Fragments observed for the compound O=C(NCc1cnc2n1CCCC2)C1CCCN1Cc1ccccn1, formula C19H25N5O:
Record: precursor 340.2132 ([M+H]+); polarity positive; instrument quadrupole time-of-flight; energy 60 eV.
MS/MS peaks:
<peaks>
> 92.050(7%)
> 93.058(4%)
> 94.053(6%)
> 107.061(13%)
> 118.066(4%)
> 120.069(7%)
> 135.093(100%)
> 161.108(9%)
</peaks>
Collision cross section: 183.8
